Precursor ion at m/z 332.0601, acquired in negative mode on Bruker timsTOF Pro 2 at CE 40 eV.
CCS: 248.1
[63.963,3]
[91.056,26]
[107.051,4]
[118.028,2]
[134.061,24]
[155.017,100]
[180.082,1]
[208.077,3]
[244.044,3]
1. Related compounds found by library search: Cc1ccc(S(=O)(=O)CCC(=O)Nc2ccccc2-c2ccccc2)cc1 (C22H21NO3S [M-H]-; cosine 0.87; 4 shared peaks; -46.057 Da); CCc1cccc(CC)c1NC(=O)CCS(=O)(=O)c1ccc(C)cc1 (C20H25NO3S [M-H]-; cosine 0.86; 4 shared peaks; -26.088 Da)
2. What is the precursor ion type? [M-H]-
3. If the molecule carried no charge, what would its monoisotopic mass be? 333.0671
4. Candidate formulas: C16H15NO5S (+0.8 ppm), C18H17Cl2NO (-4.0 ppm), C11H19Cl2F2N3S (+8.7 ppm); 77 CHNOPSFCl formulas within 10 ppm
5. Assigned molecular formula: C16H15NO5S
6. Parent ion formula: C16H14NO5S-
7. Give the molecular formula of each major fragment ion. 155.017 C7H7O2S-, 134.061 C8H8NO-, 91.056 C7H7-
8. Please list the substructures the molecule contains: carboxylic acid; aniline nitrogen; sulfonamide; benzene ring
9. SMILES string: c12ccccc1OCCN2S(=O)(=O)c1ccc(C)cc1C(=O)O
10. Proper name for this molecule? 2-(3,4-dihydro-2H-1,4-benzoxazine-4-sulfonyl)-5-methylbenzoic acid
